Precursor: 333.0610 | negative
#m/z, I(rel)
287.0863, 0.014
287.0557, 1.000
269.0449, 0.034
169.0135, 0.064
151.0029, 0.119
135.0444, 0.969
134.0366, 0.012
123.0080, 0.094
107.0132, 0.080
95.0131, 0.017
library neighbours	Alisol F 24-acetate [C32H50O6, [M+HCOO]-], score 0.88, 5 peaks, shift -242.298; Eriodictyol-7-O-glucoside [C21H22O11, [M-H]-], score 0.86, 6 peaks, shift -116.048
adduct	[M+HCOO]-
formula	C15H12O6
precursor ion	C16H13O8-
fragments	287.0557 C15H11O6-, 151.0029 C7H3O4-, 135.0444 C8H7O2-, 123.0080 C6H3O3-, 107.0132 C6H3O2-
neutral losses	CH2O2 (formic acid from the adduct) to 287.0557
class	Phenylpropanoids and polyketides / Flavonoids
groups	ketone; phenol; benzene ring
smiles	O=C1CC(c2ccc(O)c(O)c2)Oc2c1ccc(O)c2O
name	Isookanin
instrument	Orbitrap ID-X
collision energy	stepped or merged NCE 15/20/60
